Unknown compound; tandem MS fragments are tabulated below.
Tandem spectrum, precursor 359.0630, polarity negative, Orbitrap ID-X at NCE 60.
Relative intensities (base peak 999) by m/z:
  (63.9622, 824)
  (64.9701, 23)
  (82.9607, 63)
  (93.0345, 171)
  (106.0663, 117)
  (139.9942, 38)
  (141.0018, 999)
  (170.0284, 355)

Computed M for [M-H]-: 359.0630 + 1.0073 = 360.0703
We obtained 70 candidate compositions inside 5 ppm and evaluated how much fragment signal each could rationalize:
C13H14F2N4O4S -0.3 ppm, 100%
C18H17ClN2O2S +1.0 ppm, 100%
C10H21ClN4O4S2 +2.8 ppm, 100%
Both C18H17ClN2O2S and C13H14F2N4O4S rationalize the MS/MS pattern to the same extent, and the correct formula is C13H14F2N4O4S (-0.3 ppm, RDBE 8).
Given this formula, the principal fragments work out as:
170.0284 C7H8NO2S-, loss of C6H5F2N3O2
141.0018 C6H5O2S-, loss of C7H8F2N4O2
93.0345 C6H5O-, loss of C7H8F2N4O3S
63.9622 O2S-, loss of C13H13F2N4O2
Substructure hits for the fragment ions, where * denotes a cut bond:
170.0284 *c1ccc(S(=O)(=O)N(*)C)cc1
141.0018 *c1ccc(S(*)(=O)=O)cc1
The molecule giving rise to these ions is CN(Cc1ncnn1CC(F)F)S(=O)(=O)c1ccc(C(=O)O)cc1 (C13H14F2N4O4S).
